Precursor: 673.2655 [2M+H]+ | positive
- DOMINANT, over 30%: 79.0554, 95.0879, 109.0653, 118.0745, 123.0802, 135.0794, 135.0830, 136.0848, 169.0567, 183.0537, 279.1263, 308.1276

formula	C17H18F2N2O3
smiles	O=C1CN(C(=O)C2CC2C2CCOCC2)c2cc(F)c(F)cc2N1
instrument	Bruker timsTOF Pro 2
collision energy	60 eV
ccs	233.7
